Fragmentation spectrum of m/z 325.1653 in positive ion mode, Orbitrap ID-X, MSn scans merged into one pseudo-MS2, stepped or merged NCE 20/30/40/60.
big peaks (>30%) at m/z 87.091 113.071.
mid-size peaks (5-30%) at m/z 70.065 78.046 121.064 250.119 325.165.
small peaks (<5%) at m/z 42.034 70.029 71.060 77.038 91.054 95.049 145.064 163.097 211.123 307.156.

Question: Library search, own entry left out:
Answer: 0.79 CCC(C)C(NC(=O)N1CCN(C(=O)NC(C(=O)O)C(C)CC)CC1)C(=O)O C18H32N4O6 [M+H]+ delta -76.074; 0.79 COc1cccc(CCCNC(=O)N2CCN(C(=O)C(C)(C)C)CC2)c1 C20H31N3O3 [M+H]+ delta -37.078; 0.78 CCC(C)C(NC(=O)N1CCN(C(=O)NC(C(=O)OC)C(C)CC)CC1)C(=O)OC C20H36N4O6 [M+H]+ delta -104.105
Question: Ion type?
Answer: [M+H]+
Question: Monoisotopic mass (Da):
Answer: 324.1586
Question: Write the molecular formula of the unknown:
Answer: C18H20N4O2
Question: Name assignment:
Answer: 1,4-Piperazinedicarboxanilide
Question: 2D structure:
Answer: O=C(Nc1ccccc1)N1CCN(C(=O)Nc2ccccc2)CC1
